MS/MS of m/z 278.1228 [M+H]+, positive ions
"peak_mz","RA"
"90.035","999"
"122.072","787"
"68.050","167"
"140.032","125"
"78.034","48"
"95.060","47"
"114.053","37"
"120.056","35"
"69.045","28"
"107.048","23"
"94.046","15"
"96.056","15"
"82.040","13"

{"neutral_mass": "277.1150", "formula": "C10H14F3N5O", "precursor_ion": "C10H15F3N5O+", "fragments": "140.032 C4H5F3NO+; 122.072 C6H8N3+; 95.060 C5H7N2+; 78.034 C5H4N+; 68.050 C4H6N+", "rdbe": "5", "smiles": "FC(F)(F)CN(C)C(=O)NC1CCCn2ncnc21", "instrument": "Bruker timsTOF Pro 2", "collision_energy": "60 eV", "ccs": "155.0"}
